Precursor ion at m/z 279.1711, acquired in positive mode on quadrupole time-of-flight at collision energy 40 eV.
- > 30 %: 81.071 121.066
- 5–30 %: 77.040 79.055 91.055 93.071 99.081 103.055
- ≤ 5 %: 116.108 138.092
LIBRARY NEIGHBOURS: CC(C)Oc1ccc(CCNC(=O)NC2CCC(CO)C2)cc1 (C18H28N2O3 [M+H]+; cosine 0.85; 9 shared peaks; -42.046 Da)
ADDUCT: [M+H]+
FORMULA: C15H22N2O3
PRECURSOR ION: C15H23N2O3+
SMILES: C(CNC(=O)NC1CCCOCC1)c1ccccc1O
